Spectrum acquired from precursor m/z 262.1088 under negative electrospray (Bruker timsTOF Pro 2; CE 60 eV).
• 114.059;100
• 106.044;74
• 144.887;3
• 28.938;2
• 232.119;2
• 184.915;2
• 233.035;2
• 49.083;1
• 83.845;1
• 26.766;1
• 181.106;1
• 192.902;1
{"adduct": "[M-H]-", "formula": "C14H17NO4", "fragments": "106.044 C7H6O-", "smiles": "COc1ccc(CC(=O)N2CCC(C(=O)O)C2)cc1", "name": "1-[2-(4-methoxyphenyl)acetyl]pyrrolidine-3-carboxylic acid"}
